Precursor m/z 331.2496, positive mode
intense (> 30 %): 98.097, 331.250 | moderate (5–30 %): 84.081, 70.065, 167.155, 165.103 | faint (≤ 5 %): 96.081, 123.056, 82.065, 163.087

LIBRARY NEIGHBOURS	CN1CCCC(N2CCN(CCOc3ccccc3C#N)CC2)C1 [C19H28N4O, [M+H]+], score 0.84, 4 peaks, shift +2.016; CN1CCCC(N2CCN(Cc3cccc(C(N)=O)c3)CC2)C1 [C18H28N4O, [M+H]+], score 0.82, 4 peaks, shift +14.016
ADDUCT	[M+H]+
NEUTRAL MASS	330.2420
CANDIDATE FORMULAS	C19H30N4O (+1.1 ppm), C9H28F2N10O (+2.3 ppm), C16H31FN4O2 (-2.4 ppm), C19H35FOS (+9.3 ppm); 11 CHNOPSFCl formulas within 10 ppm
FORMULA	C19H30N4O
SMILES	CN1CCCC1CN1CCC(Oc2cccnc2N2CCCC2)C1
INSTRUMENT	Bruker timsTOF Pro 2
COLLISION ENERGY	stepped 20/40/60 eV
CCS	171.7
